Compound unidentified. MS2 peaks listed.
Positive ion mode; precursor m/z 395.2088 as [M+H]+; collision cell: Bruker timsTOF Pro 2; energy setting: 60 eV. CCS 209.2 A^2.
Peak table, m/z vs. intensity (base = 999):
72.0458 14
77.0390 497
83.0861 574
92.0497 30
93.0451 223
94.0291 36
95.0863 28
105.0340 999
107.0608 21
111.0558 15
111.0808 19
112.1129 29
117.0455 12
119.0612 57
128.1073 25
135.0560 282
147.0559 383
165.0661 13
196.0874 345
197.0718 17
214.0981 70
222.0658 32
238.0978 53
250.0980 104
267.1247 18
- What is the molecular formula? C22H26N4O3
- Compound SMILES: O=C(CCNC(=O)C1CCCCC1)Nc1ccc(NC(=O)c2ccccc2)nc1
